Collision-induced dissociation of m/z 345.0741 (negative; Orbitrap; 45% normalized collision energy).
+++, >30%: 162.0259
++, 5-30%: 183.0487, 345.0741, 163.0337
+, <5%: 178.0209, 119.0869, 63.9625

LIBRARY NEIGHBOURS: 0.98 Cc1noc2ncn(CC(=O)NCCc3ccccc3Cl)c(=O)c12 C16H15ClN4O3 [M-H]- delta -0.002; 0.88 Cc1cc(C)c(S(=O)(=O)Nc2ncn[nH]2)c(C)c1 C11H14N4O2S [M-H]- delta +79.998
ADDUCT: [M-H]-
NEUTRAL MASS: 346.0810
CANDIDATE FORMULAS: C15H12F2N6S (+0.4 ppm), C12H21F2O5PS (-0.5 ppm), C17H18N2O2S2 (+1.2 ppm), C14H22ClF3S2 (+3.0 ppm), C12H10F4N6O2 (+3.6 ppm); 56 CHNOPSFCl formulas within 5 ppm
FORMULA: C17H18N2O2S2
PRECURSOR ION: C17H17N2O2S2-
FRAGMENTS: 183.0487 C9H11O2S-; 163.0337 C8H7N2S-; 162.0259 C8H6N2S-
RDBE: 10
SMILES: Cc1cc(C)c(S(=O)(=O)Nc2nc3c(C)cccc3s2)c(C)c1
